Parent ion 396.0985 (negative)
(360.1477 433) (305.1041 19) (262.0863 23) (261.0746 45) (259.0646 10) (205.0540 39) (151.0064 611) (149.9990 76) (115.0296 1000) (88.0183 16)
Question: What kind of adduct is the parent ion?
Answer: [M-H]-
Question: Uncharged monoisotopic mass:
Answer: 397.1054
Question: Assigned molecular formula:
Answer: C18H16ClN7O2
Question: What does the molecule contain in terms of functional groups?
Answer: amide, urea, benzene ring, aryl chloride
Question: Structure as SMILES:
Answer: Cc1c(NC(=O)c2ccc(-n3cnnn3)cc2Cl)cccc1N1CCNC1=O
Question: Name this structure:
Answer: 2-chloro-N-[2-methyl-3-(2-oxoimidazolidin-1-yl)phenyl]-4-(1H-1,2,3,4-tetrazol-1-yl)benzamide
Question: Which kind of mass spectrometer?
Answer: Bruker timsTOF Pro 2
Question: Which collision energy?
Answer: 40 eV
Question: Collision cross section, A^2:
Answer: 214.8
